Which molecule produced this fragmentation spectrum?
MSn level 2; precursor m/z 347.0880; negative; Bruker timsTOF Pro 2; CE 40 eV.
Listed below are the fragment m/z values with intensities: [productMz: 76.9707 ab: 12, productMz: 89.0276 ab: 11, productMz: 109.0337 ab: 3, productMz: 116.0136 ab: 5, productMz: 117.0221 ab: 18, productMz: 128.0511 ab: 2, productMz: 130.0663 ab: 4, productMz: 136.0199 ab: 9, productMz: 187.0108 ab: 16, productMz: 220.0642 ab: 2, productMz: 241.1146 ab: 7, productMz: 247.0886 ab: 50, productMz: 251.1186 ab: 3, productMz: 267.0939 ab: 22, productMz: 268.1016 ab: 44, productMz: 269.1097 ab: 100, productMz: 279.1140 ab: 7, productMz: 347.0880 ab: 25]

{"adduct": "[M-H]-", "neutral_mass": "348.0944", "precursor_ion": "C17H16FN2O3S-", "fragments": "269.1097 C16H14FN2O-, 268.1016 C16H13FN2O-, 267.0939 C16H12FN2O-, 187.0108 C7H6FNO2S-, 117.0221 C7H3NO-", "formula": "C17H17FN2O3S", "rdbe": "10", "groups": "amide; aniline nitrogen; sulfonamide; benzene ring; aryl fluoride", "smiles": "CS(=O)(=O)Nc1cc(C(=O)N2CCCc3ccccc32)ccc1F"}
